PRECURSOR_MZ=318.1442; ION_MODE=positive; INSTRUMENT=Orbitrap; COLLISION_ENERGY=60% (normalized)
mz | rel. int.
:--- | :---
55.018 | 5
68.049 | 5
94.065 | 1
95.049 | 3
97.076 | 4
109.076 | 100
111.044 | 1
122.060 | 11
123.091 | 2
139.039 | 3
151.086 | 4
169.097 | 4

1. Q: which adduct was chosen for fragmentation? [M+H]+
2. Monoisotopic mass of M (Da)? 317.1376
3. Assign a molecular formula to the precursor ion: C16H20N3O4+
4. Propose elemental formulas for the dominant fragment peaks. 122.060 C7H8NO+; 109.076 C6H9N2+; 68.049 C4H6N+
5. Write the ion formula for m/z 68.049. C4H6N+
6. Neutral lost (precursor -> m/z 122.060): C9H12N2O3
7. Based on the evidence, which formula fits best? C16H19N3O4
8. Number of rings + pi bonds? 9
9. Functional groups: carboxylic acid, amide, furan, pyrazole
10. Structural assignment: Cc1nn(C)cc1CCC(=O)N1CCc2occc2C1C(=O)O
